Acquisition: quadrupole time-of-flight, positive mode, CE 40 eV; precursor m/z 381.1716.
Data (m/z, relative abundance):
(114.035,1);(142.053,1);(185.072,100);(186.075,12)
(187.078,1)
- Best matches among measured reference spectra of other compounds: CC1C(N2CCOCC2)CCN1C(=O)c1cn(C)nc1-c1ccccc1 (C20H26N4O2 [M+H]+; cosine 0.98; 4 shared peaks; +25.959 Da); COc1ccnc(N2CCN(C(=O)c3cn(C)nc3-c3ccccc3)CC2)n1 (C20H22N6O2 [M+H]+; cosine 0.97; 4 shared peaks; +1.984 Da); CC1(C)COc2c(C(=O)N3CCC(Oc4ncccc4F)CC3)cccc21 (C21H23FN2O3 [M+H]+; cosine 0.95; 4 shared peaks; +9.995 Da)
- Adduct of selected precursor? [M+H]+
- Which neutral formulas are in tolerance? C21H21FN4O2 (-1.4 ppm), C24H28S2 (+2.8 ppm), C17H17FN10 (+5.7 ppm), C11H22F2N10OS (-6.2 ppm), C21H24N4OS (-7.3 ppm); 92 CHNOPSFCl formulas within 10 ppm
- Empirical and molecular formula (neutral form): C21H21FN4O2
- SMILES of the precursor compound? n1cccc(F)c1OC1CCN(C(=O)c2cc(C)n(-c3ccccc3)n2)CC1
